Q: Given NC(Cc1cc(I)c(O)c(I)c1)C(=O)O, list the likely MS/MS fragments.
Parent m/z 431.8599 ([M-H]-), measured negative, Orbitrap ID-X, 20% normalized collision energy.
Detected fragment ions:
126.9043 100 (I-); 259.9566 15 (C8H7INO-); 370.8425 4 (C8H5I2O-); 431.8591 27 (C9H8I2NO3-)
